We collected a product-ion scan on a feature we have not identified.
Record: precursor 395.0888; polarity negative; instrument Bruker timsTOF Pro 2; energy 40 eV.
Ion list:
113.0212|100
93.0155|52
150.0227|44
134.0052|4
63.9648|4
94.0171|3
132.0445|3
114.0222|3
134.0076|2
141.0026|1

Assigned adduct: [M-H]-. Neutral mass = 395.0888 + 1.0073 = 396.0961 Da.
Accurate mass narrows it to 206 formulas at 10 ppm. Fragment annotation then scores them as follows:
C16H12F4N6O2 +0.7 ppm, 98%
C18H18F2N2O4S +1.4 ppm, 98%
C19H14F2N6S -2.0 ppm, 98%
C16H12F4N6O2 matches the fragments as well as C18H18F2N2O4S; still, the formula is C18H18F2N2O4S (+1.4 ppm, RDBE 10).
How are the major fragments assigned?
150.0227 C4H8NO3S-, loss of C14H9F2NO
134.0052 C7HFNO-, loss of C11H16FNO3S
132.0445 C8H6NO-, loss of C10H11F2NO3S
113.0212 C6H3F2-, loss of C12H14N2O4S
Cleavage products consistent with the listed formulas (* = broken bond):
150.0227 *S(=O)(=O)N1CCOCC1
132.0445 *C(=O)NCc1ccccc1*
113.0212 *c1cc(F)ccc1F
Everything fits c1cc(F)c(C(=O)NCc2ccccc2S(=O)(=O)N2CCOCC2)cc1F, a C18H18F2N2O4S molecule.
